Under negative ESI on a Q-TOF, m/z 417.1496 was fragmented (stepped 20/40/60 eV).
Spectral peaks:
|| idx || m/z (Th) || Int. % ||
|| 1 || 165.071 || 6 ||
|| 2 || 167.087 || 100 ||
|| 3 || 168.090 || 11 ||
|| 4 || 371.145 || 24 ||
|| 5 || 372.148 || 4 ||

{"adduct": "[M+HCOO]-", "formula": "C20H24N2O3S", "smiles": "O=C(NCCN1CCS(=O)(=O)CC1)C(c1ccccc1)c1ccccc1"}
